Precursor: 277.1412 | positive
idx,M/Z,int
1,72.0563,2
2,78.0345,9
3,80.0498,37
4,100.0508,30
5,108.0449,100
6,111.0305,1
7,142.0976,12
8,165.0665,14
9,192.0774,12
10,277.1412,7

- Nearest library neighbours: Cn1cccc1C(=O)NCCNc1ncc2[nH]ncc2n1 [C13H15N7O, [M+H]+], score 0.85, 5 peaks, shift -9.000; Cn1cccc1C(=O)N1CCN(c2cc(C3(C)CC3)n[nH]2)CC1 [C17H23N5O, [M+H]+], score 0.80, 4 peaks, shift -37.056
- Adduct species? [M+H]+
- Anyone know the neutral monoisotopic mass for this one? 276.1335
- Formula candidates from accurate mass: C12H16N6O2 (+1.6 ppm), C12H24N2OS2 (+3.3 ppm), C9H20ClF3N4 (+3.9 ppm); 20 CHNOPSFCl formulas within 10 ppm
- Molecular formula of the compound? C12H16N6O2
- formula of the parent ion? C12H17N6O2+
- Major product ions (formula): 165.0665 C8H9N2O2+, 108.0449 C6H6NO+, 80.0498 C5H6N+
- Elucidated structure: CC(C)Oc1ncccc1CNC(=O)Cn1cnnn1
- Instrument: Bruker timsTOF Pro 2
- Energy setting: 20/40/60 eV combined
- CCS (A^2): 163.2
